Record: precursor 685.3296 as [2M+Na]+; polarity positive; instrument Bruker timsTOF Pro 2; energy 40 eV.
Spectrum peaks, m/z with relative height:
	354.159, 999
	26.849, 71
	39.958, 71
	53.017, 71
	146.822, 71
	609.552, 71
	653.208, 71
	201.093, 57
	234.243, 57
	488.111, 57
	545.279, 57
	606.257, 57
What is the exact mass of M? 331.1696
Elemental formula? C18H22FN3O2
Molecular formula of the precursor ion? C36H44F2N6NaO4+
